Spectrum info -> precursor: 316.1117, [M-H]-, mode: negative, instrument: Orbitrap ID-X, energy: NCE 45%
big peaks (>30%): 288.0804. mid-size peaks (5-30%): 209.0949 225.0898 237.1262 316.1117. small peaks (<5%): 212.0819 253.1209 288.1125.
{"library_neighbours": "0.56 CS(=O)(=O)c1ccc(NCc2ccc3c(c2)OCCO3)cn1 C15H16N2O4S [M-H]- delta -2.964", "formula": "C16H19N3O2S", "fragments": "288.0804 C14H14N3O2S-; 237.1262 C15H15N3-; 209.0949 C13H11N3-", "name": "6-cyclobutyl-N-(4-methanesulfonylphenyl)-2-methylpyrimidin-4-amine", "smiles": "Cc1nc(Nc2ccc(S(C)(=O)=O)cc2)cc(C2CCC2)n1"}
